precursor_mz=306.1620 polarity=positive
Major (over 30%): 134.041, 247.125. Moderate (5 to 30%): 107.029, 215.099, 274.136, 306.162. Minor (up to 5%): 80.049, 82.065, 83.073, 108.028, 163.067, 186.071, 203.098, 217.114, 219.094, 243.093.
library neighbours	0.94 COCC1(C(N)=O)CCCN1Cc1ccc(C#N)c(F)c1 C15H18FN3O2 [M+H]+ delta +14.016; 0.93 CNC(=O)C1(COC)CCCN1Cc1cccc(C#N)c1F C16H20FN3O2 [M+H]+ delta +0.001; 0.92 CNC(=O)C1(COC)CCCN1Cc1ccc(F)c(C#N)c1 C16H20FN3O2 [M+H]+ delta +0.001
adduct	[M+H]+
candidate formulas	C11H23F4N3S (-0.5 ppm), C7H22F2N7O2P (+2.2 ppm), C16H20FN3O2 (+2.5 ppm), C11H20F5N3O (+6.8 ppm), C11H23N5O3S (+8.4 ppm); 20 CHNOPSFCl formulas within 10 ppm
formula	C16H20FN3O2
precursor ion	C16H21FN3O2+
smiles	CNC(=O)C1(COC)CCCN1Cc1ccc(C#N)c(F)c1
name	1-[(4-cyano-3-fluorophenyl)methyl]-2-(methoxymethyl)-N-methylpyrrolidine-2-carboxamide
instrument	Bruker timsTOF Pro 2
collision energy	20/40/60 eV combined
ccs	173.9
